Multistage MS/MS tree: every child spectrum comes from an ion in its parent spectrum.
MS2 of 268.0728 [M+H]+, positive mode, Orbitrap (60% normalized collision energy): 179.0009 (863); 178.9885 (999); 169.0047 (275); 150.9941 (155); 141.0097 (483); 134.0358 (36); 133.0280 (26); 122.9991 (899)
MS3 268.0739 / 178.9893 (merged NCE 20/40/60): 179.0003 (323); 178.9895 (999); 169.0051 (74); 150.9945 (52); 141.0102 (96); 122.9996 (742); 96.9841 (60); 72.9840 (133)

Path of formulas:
C13H15ClNO3+, minus C4H11NO gives C9H4ClO2+
formula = C13H14ClNO3
smiles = c1cc(C(=O)NCC(C)(C)O)c2ccoc2c1Cl
